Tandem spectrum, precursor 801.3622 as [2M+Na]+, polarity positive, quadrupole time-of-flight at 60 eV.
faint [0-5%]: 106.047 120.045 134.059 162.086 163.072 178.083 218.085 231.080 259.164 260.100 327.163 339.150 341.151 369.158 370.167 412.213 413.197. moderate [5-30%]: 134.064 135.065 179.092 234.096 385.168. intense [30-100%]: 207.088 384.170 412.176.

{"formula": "C19H24FN5O3", "smiles": "C(=O)(C(Cc1ccc(F)cc1)n1nnnc1C)N1CCCC(CCC(=O)O)C1"}
